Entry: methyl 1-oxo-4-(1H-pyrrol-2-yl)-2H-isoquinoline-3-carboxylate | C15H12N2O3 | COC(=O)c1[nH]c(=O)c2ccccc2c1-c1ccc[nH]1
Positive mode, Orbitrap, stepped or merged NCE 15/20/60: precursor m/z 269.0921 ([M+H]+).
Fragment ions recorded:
|n|mz|Relative intensity (%)|
|:-:|:-:|:-:|
|1|269.0925|14|
|2|237.0660|100|
|3|209.0712|7|
|4|193.0763|8|
|5|192.0683|4|
|6|181.0763|30|
|7|166.0654|3|
|8|154.0652|23|
